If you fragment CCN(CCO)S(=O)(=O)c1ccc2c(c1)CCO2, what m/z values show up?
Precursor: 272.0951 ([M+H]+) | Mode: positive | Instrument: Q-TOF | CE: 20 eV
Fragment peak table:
72.081, 77; 88.076, 4; 119.050, 19; 121.066, 4; 135.045, 12; 152.039, 2; 183.012, 100; 185.007, 4; 254.085, 3; 272.095, 32
Ion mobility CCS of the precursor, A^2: 155.4
